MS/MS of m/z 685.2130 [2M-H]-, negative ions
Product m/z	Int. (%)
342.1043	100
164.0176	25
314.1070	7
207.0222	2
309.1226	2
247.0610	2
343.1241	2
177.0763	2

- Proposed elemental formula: C16H17N5O2S
- Ion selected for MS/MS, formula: C32H33N10O4S2-
- Which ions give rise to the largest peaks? 164.0176 C8H6NOS-
- Inferred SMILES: C1Cc2nnc(C)n2CC1NC(=O)c1ccc2c(c1)NC(=O)CS2
- Instrument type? Bruker timsTOF Pro 2
- Collision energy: 60 eV
- CCS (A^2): 265.8
